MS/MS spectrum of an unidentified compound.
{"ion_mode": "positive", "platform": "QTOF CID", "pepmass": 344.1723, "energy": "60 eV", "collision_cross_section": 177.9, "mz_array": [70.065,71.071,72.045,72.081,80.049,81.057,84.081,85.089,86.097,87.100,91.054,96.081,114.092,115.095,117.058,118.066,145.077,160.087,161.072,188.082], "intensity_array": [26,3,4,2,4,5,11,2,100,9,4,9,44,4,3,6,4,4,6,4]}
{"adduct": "[M+H]+", "neutral_mass": "343.1644", "precursor_ion": "C17H22N5O3+", "fragments": "161.072 C9H9N2O+, 118.066 C8H8N+, 114.092 C6H12NO+, 96.081 C6H10N+, 86.097 C5H12N+, 84.081 C5H10N+, 81.057 C5H7N+, 70.065 C4H8N+", "formula": "C17H21N5O3", "rdbe": "10", "groups": "tertiary amine, urea, benzene ring, morpholine", "smiles": "CC1CN(C)CC(c2nc(-c3cccc(N4CCNC4=O)c3)no2)O1"}
